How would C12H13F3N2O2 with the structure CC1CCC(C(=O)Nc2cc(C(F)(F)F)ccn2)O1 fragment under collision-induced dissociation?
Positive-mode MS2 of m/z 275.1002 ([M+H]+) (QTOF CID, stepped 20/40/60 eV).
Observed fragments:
Strong (30-100%):
275.1004 [C12H14F3N2O2+],257.0902 [C12H12F3N2O+],215.0435 [C9H6F3N2O+],163.0487 [C6H6F3N2+],85.0653 [C5H9O+]
Medium (5-30%):
203.0437 [C8H6F3N2O+],189.0283 [C7H4F3N2O+],187.0489 [C8H6F3N2+],146.0221 [C6H3F3N+],126.0158
Weak (0-5%):
229.0956 [C11H12F3N2+],164.0405
